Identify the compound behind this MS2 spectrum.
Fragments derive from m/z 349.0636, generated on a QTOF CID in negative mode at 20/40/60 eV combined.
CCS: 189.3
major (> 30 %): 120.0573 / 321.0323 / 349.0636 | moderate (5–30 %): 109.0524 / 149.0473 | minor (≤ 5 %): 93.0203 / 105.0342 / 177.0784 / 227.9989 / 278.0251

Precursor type [M-H]-; M(neutral) = 349.0636 + 1.0073 = 350.0709 Da.
Taking C16H16Cl2N4O from the 133 candidates at 10 ppm (+2.2 ppm error, RDBE 10).
Here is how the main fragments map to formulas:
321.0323 C14H11Cl2N4O-, loss of ethylene (C2H4)
227.9989 C10H8Cl2NO-, loss of C6H7N3
177.0784 C8H9N4O-, loss of C8H6Cl2
149.0473 C6H5N4O-, loss of C10H10Cl2
120.0573 C6H6N3-, loss of C10H9Cl2NO
109.0524 C4H5N4-, loss of C12H10Cl2O
The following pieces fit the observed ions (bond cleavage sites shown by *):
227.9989 *NC(=O)C1CC1c1ccc(Cl)c(Cl)c1
177.0784 *C(*)C(=O)NC1(c2nnc[nH]2)CCC1
120.0573 *C1(c2nnc[nH]2)CCC1
Identified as 2-(3,4-dichlorophenyl)-N-[1-(4H-1,2,4-triazol-3-yl)cyclobutyl]cyclopropane-1-carboxamide (C16H16Cl2N4O); SMILES: O=C(NC1(c2nnc[nH]2)CCC1)C1CC1c1ccc(Cl)c(Cl)c1
Note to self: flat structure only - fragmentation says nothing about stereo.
